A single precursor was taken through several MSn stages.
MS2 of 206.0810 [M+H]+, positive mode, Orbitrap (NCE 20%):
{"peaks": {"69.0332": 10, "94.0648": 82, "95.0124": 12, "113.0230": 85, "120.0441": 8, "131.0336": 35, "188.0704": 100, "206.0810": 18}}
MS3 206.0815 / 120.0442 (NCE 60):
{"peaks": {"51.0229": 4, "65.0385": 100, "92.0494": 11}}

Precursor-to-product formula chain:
C11H12NO3+, minus C4H6O2 gives C7H6NO+
- Assigned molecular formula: C11H11NO3
- Structure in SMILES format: O=C(O)C1(C(=O)Nc2ccccc2)CC1
